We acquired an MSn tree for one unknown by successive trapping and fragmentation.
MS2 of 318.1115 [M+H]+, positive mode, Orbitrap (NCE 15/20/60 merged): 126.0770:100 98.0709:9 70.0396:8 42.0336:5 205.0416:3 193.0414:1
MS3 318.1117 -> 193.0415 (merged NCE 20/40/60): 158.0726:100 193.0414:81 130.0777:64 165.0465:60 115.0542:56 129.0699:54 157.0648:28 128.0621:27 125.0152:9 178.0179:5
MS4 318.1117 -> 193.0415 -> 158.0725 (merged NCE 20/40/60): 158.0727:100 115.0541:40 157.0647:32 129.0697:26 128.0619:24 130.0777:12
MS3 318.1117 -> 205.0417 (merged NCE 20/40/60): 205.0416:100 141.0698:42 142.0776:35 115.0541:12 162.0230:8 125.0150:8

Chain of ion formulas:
C15H17ClN5O+ -(C4H7N5)-> C11H10ClO+ -(Cl)-> C11H10O+
C15H17ClN5O+ -(C3H7N5)-> C12H10ClO+
formula: C15H16ClN5O
smiles: CCn1nnc(NCc2ccc(-c3cccc(Cl)c3C)o2)n1
